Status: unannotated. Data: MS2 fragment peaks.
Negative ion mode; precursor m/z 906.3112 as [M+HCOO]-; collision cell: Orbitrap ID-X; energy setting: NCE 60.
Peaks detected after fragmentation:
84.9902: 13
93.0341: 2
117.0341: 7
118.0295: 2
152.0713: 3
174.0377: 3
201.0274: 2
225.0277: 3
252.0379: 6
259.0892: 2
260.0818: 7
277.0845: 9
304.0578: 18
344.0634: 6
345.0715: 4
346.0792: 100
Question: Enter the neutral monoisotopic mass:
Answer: 861.3132
Question: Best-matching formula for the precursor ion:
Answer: C44H47F3N7O9S-
Question: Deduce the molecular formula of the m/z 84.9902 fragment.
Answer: CF3O-
Question: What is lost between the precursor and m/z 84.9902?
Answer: C43H47N7O8S
Question: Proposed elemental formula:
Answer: C43H46F3N7O7S
Question: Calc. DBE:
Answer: 23
Question: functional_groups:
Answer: amide, alcohol, aniline nitrogen, benzene ring, pyrrolidine, thiazole, pyrimidine
Question: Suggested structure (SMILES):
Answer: Cc1ncsc1-c1ccc(CNC(=O)C2CC(O)CN2C(=O)C(NC(=O)COCCOc2ccc(-c3cc(Nc4ccc(OC(F)(F)F)cc4)ncn3)cc2)C(C)(C)C)cc1
